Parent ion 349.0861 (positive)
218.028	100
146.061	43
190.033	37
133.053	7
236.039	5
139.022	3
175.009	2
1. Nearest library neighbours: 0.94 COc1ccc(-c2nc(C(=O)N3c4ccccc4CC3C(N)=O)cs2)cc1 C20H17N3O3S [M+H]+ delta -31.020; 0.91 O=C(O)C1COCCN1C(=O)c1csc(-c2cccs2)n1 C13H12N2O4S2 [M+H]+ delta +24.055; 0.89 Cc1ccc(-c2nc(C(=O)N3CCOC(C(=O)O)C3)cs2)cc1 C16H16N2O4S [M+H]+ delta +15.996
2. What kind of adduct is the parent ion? [M+H]+
3. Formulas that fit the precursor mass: C11H15Cl2FN8 (+2.1 ppm), C16H16N2O5S (+2.4 ppm), C13H14F2N2O7 (+5.5 ppm); 113 CHNOPSFCl formulas within 10 ppm
4. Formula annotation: C16H16N2O5S
5. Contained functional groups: carboxylic acid, amide, methoxy, benzene ring, morpholine, thiazole
6. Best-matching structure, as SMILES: COc1ccc(-c2nc(C(=O)N3CCOCC3C(=O)O)cs2)cc1
7. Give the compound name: 4-[2-(4-methoxyphenyl)-1,3-thiazole-4-carbonyl]morpholine-3-carboxylic acid
8. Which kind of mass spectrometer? Bruker timsTOF Pro 2
9. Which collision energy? 40 eV
10. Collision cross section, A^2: 179.3
